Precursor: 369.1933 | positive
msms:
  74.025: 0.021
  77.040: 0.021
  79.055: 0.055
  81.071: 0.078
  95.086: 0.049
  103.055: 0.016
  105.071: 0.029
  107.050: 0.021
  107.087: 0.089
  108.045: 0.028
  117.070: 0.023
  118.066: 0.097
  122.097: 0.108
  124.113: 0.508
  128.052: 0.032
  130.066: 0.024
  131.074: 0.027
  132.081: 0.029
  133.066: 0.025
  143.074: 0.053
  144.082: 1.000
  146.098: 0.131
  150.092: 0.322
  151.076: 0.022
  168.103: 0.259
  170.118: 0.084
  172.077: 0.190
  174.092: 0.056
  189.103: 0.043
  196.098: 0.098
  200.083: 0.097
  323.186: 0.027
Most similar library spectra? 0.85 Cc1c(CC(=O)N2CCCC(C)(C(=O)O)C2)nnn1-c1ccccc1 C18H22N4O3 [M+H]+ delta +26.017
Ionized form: [M+H]+
What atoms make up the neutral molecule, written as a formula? C20H24N4O3
Annotate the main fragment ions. 196.098 C10H14NO3+, 172.077 C11H10NO+, 168.103 C9H14NO2+, 150.092 C9H12NO+, 146.098 C10H12N+, 144.082 C10H10N+, 124.113 C8H14N+, 122.097 C8H12N+
Which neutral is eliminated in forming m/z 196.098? C10H11N3
Sum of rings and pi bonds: 11
Report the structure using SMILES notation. c1cccc(-n2nnc(CC(=O)N3C(C(=O)O)CC4CCCCC43)c2C)c1
So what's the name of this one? 1-[2-(5-methyl-1-phenyl-1H-1,2,3-triazol-4-yl)acetyl]-octahydro-1H-indole-2-carboxylic acid
Instrument: Bruker timsTOF Pro 2
Which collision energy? 40 eV
Collision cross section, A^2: 191.4
